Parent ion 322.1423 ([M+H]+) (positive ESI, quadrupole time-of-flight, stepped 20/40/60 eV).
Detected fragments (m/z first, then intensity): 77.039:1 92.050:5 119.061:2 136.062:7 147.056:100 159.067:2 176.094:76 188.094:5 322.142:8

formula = C16H15N7O
precursor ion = C16H16N7O+
diagnostic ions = 136.062 = protonated adenine
smiles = O=c1[nH]c2ccc(CNc3ncnc4c3ncn4C3CC3)cc2[nH]1
